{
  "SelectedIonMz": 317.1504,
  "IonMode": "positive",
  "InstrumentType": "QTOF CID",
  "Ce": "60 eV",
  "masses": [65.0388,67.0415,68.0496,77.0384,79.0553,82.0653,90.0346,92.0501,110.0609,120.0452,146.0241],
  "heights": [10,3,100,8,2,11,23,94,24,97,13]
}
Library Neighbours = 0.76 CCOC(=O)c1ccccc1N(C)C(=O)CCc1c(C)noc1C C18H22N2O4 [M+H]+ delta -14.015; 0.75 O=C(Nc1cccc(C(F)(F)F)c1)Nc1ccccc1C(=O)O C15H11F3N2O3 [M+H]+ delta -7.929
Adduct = [M+H]+
Neutral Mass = 316.1423
Formula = C17H20N2O4
Groups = ester; amide; benzene ring
Smiles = CCOC(=O)c1ccccc1NC(=O)CCc1c(C)noc1C
